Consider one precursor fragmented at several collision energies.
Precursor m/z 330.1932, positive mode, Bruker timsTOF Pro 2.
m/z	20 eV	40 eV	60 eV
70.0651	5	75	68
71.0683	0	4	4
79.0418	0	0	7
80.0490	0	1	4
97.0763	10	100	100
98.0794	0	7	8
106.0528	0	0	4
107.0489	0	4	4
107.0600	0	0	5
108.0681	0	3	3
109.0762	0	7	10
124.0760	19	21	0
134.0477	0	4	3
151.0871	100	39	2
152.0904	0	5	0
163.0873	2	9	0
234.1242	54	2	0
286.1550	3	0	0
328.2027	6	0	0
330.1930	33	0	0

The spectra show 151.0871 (C8H11N2O+) as the strongest signal at low energy, with 97.0763 (C5H9N2+) taking its place at high energy.
ADDUCT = [M+H]+
FRAGMENTS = 234.1242 C12H16N3O2+, 151.0871 C8H11N2O+, 124.0760 C7H10NO+, 109.0762 C6H9N2+, 97.0763 C5H9N2+, 70.0651 C4H8N+
FORMULA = C17H23N5O2
SMILES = Cc1cc(C)n(CCC(=O)N2CCCC2c2noc(C3CC3)n2)n1
